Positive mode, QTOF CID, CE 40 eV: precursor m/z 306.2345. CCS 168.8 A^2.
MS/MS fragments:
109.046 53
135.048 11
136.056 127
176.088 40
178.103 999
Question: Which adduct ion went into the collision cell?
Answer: [M+H]+
Question: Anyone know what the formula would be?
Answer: C18H28FN3
Question: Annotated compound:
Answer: 1-(1-{[2-fluoro-6-(pyrrolidin-1-yl)phenyl]methyl}piperidin-4-yl)ethan-1-amine
Question: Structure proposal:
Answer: CC(N)C1CCN(Cc2c(F)cccc2N2CCCC2)CC1
